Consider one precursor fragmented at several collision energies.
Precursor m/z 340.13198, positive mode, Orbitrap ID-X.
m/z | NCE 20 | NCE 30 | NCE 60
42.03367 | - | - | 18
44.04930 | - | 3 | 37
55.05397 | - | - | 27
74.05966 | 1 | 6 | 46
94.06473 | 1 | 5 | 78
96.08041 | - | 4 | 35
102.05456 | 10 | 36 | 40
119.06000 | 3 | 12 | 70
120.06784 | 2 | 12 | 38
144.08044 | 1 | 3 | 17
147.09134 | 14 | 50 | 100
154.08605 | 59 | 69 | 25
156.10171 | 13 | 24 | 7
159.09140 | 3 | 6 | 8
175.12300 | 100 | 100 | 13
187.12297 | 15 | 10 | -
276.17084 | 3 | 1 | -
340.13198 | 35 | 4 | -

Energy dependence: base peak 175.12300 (C11H15N2+) at low CE -> 147.09134 (C9H11N2+) at high CE.
ADDUCT: [M+H]+
FORMULA: C15H21N3O4S
SMILES: COC(=O)CN1CCC(N2c3ccccc3N(C)S2(=O)=O)CC1
